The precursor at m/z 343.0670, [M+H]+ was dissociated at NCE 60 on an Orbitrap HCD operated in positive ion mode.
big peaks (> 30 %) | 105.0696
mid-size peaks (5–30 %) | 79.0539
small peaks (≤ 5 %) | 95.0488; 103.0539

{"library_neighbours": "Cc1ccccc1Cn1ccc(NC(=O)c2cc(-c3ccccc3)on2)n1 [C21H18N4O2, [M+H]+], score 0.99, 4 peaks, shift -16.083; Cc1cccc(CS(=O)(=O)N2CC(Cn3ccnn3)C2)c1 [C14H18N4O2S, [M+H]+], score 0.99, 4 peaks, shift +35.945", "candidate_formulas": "C18H15ClN2OS (+1.1 ppm), C17H15N2O2PS (+1.6 ppm), C16H17ClFO3P (+2.7 ppm), C13H10ClF3N6 (-3.0 ppm), C10H19ClF3O5P (-3.9 ppm); 61 CHNOPSFCl formulas within 5 ppm", "formula": "C18H15ClN2OS", "precursor_ion": "C18H16ClN2OS+", "fragments": "105.0696 C8H9+; 103.0539 C8H7+; 79.0539 C6H7+", "smiles": "Cc1ccccc1CSc1nccn(-c2cccc(Cl)c2)c1=O", "name": "1-(3-chlorophenyl)-3-{[(2-methylphenyl)methyl]sulfanyl}-1,2-dihydropyrazin-2-one"}
